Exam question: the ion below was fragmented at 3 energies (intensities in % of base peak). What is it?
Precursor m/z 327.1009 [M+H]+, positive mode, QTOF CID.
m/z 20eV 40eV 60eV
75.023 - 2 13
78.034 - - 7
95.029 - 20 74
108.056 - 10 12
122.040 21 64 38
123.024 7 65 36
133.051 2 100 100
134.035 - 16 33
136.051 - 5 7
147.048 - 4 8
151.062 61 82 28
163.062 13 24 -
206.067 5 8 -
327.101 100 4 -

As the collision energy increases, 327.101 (C15H12FN6O2+) gives way to 133.051 (C6H5N4+) as the dominant ion.
Annotate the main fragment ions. 163.062 C7H7N4O+; 151.062 C6H7N4O+; 134.035 C6H4N3O+; 133.051 C6H5N4+; 95.029 C6H4F+; 75.023 C6H3+. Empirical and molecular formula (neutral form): C15H11FN6O2. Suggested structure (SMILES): Cn1ncc2c(=O)n(Cc3noc(-c4ccc(F)cc4)n3)cnc21.
